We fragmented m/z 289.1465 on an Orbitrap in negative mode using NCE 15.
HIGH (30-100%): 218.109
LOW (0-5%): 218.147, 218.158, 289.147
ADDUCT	[M-H]-
FORMULA	C15H19FN4O
FRAGMENTS	218.109 C12H13FN3-
SMILES	O=C(NCC)N1CCC(c2nc3c(F)cccc3[nH]2)CC1
